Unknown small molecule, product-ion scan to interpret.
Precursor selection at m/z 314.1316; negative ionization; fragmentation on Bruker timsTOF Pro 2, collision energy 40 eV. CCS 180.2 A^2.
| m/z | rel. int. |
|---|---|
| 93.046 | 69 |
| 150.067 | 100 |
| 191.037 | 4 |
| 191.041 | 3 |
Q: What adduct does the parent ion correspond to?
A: [M-H]-
Q: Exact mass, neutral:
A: 315.1383
Q: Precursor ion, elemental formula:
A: C17H17FN3O2-
Q: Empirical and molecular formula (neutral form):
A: C17H18FN3O2
Q: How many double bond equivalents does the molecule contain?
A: 10
Q: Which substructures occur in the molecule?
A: amide; benzene ring; pyridine; aryl fluoride
Q: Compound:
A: 2-(4-fluorophenyl)-N-{[(pyridin-3-yl)carbamoyl]methyl}butanamide
Q: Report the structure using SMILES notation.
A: CCC(C(=O)NCC(=O)Nc1cccnc1)c1ccc(F)cc1
